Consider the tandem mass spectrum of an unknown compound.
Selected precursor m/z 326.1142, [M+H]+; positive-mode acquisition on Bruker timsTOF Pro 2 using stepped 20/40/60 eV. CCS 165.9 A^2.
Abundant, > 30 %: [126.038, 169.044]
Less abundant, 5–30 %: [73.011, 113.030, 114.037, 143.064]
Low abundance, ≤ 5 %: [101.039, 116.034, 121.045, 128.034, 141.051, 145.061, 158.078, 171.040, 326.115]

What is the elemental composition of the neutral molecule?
C15H17F2N3OS
Report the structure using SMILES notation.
Cc1cnc(CCNC(=O)NCCc2cc(F)cc(F)c2)s1
